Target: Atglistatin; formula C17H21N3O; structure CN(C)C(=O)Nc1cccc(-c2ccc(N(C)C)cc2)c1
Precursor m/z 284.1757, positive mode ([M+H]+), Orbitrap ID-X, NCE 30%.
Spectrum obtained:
over 30%: [239.118 [C15H15N2O+]]
5 to 30%: [224.095 [C14H12N2O+],269.152 [C16H19N3O+],284.176 [C17H22N3O+]]
up to 5%: [46.065 [C2H8N+]]
